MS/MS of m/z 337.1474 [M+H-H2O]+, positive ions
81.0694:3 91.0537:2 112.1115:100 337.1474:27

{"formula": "C18H24ClFN2O2", "diagnostic_ions": "91.0537 = benzyl/tropylium", "groups": "alcohol; urea; benzene ring; aryl fluoride; aryl chloride", "smiles": "CN(CC1(O)CCCC1)C(=O)NC1CC(c2ccc(F)c(Cl)c2)C1", "instrument": "Orbitrap ID-X", "collision_energy": "20% (normalized)"}
